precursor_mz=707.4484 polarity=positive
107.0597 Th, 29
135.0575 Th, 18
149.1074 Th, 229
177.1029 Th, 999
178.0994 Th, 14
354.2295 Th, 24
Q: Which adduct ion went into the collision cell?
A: [2M+H]+
Q: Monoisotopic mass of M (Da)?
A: 353.2216
Q: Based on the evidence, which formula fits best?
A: C20H27N5O
Q: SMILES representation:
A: CCCn1ncc(C(=O)N2CCN(c3cc(C)ccn3)CC2)c1C1CC1
Q: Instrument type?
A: Bruker timsTOF Pro 2
Q: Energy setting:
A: 60 eV
Q: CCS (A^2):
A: 280.3
